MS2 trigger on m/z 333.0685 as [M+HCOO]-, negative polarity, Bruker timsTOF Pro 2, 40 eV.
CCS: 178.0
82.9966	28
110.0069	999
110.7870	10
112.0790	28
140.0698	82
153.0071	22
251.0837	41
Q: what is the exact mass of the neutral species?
288.0699
Possible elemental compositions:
C9H12N4O7 (-1.0 ppm), C12H17ClN2O2S (+1.3 ppm), C8H16O11 (+3.6 ppm), C12H14ClFN2O3 (+9.0 ppm); 51 CHNOPSFCl formulas within 10 ppm
Which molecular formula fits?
C12H17ClN2O2S
Can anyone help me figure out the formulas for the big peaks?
251.0837 C12H15N2O2S-, 140.0698 C7H10NO2-, 110.0069 C5H4NS-
Compound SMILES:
O=C(NCc1ccc(Cl)s1)NC1CCC(CO)C1
